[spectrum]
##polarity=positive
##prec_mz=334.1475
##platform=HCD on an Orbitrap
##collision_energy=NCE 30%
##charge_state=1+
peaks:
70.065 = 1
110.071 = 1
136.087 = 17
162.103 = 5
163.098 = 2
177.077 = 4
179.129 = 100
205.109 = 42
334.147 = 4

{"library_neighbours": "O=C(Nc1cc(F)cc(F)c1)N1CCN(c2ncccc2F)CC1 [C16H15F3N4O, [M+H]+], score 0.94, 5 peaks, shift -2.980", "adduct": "[M+H]+", "formula": "C16H17F2N5O", "smiles": "Cc1ccc(N2CCN(C(=O)Nc3cc(F)cc(F)c3)CC2)nn1"}
